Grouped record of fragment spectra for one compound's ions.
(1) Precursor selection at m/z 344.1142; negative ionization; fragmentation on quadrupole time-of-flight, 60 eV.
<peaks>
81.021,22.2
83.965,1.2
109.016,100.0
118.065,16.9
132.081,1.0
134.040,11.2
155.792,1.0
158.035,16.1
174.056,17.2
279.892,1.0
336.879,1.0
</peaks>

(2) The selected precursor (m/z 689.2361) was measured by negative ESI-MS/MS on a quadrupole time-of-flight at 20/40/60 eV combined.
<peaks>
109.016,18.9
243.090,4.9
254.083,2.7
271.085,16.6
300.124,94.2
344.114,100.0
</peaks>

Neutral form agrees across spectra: 345.1215 from 344.1142 as [M-H]-; 345.1217 from 689.2361 as [2M-H]-.
Formula	C18H19NO6
Fragments	from the [2M-H]- precursor, 344.114 C18H18NO6-, 300.124 C17H18NO4-
Smiles	N(Cc1cc2c(cc1OCC)CC(C)O2)C(=O)c1ccc(C(=O)O)o1
Name	5-{[(5-ethoxy-2-methyl-2,3-dihydro-1-benzofuran-6-yl)methyl]carbamoyl}furan-2-carboxylic acid
